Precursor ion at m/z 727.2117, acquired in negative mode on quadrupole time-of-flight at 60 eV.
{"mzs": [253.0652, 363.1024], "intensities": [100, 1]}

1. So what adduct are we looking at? [2M-H]-
2. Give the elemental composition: C17H20N2O5S
3. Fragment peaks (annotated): 253.0652 C11H13N2O3S-
4. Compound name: 4-(1-acetyl-1,2,3,4-tetrahydroquinoline-6-sulfonamido)cyclopent-2-ene-1-carboxylic acid
5. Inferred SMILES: CC(=O)N1CCCc2cc(S(=O)(=O)NC3C=CC(C(=O)O)C3)ccc21
